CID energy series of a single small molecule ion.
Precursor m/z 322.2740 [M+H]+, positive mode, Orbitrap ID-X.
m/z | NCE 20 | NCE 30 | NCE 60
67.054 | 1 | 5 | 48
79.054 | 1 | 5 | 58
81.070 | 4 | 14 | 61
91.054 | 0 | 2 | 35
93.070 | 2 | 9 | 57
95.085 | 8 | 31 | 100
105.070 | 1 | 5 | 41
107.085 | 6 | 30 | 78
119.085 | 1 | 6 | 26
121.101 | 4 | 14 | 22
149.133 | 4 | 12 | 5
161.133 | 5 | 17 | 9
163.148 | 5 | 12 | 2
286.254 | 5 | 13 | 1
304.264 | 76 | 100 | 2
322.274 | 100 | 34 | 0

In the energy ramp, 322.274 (C20H36NO2+) starts as the base peak and 95.085 (C7H11+) ends as it.
1. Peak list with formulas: 304.264 C20H34NO+, 286.254 C20H32N+, 163.148 C12H19+, 161.133 C12H17+, 149.133 C11H17+, 121.101 C9H13+, 119.085 C9H11+, 107.085 C8H11+
2. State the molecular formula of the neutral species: C20H35NO2
3. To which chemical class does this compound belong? Organic oxygen compounds / Organooxygen compounds
4. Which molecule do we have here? rosiptor
5. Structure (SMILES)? C=C1CCC2C(CN)C(C3(C)CCC(O)CC3CO)CCC12C
